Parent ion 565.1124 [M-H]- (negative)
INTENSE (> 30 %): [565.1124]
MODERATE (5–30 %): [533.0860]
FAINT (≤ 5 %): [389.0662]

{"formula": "C32H22O10", "fragments": "533.0860 C31H17O9-", "np_class": "Shikimates and Phenylpropanoids > Flavonoids > Flavones", "name": "Isoginkgetin", "smiles": "COc1ccc(-c2cc(=O)c3c(O)cc(O)c(-c4cc(-c5cc(=O)c6c(O)cc(O)cc6o5)ccc4OC)c3o2)cc1", "reported_from": "Ginkgo biloba, Podocarpus neriifolius, Podocarpus macrophyllus, among others", "instrument": "Orbitrap ID-X", "collision_energy": "NCE 20%"}
